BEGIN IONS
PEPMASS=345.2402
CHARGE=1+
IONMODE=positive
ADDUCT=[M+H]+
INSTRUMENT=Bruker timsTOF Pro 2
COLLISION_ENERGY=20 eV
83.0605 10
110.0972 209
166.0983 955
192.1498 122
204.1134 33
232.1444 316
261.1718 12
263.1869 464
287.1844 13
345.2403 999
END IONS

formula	C18H28N6O
rdbe	8
smiles	CCOc1cncc(N(C)CC2CCCN(C)C2c2cncn2C)n1
name	6-ethoxy-N-methyl-N-{[(2R,3S)-1-methyl-2-(1-methyl-1H-imidazol-5-yl)piperidin-3-yl]methyl}pyrazin-2-amine
